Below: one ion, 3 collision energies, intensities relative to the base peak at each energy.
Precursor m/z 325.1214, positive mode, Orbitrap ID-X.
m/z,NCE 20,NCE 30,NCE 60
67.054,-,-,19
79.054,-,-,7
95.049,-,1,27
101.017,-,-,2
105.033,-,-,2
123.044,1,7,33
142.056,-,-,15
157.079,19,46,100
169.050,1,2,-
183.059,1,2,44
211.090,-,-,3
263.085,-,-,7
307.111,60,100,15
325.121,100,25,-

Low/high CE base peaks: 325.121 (C15H21N2O4S+) / 157.079 (C7H13N2S+).
Which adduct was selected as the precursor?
[M+H]+
For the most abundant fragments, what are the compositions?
307.111 C15H19N2O3S+, 183.059 C8H11N2OS+, 157.079 C7H13N2S+, 142.056 C6H10N2S+, 123.044 C7H7O2+, 95.049 C6H7O+, 67.054 C5H7+
Neutral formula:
C15H20N2O4S
Which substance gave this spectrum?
3-[(4-tert-butyl-1,3-thiazol-2-yl)carbamoyl]-7-oxabicyclo[2.2.1]heptane-2-carboxylic acid
Best-matching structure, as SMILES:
CC(C)(C)c1csc(NC(=O)C2C3CCC(O3)C2C(=O)O)n1
